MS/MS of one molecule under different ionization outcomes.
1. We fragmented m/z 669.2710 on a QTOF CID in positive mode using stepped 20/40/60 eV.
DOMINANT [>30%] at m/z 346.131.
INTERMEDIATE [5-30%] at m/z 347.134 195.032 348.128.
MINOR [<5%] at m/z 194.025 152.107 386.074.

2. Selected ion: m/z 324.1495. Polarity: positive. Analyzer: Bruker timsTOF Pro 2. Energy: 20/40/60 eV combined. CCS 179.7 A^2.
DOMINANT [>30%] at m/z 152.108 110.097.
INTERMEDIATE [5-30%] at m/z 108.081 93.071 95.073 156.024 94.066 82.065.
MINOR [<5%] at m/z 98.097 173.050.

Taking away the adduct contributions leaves 323.1409 from 669.2710 as [2M+Na]+, 323.1422 from 324.1495 as [M+H]+.
Best-fit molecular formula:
C14H21N5O2S
What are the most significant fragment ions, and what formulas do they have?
from the [M+H]+ precursor, 156.024 C5H6N3OS+; 152.108 C9H14NO+; 110.097 C7H12N+; 108.081 C7H10N+; 95.073 C6H9N+
Propose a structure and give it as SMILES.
Cc1nnc(SC(C)c2ncc(C(C)(C)C)o2)n1CC(N)=O
